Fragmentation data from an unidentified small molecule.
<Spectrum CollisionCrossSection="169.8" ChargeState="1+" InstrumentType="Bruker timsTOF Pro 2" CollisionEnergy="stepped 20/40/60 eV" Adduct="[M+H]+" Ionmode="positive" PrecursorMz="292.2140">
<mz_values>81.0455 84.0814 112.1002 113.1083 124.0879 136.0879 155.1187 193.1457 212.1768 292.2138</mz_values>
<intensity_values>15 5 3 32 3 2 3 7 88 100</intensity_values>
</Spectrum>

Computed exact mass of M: 291.2059
State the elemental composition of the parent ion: C15H26N5O+
Which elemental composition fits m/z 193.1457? C10H17N4+
Neutral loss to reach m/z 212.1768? C4H4N2
What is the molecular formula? C15H25N5O
Total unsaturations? 6
Functional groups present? amide, tertiary amine, pyrrolidine, imidazole
Elucidated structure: O=C(CN1CCCN(Cc2cnc[nH]2)CC1)N1CCCC1
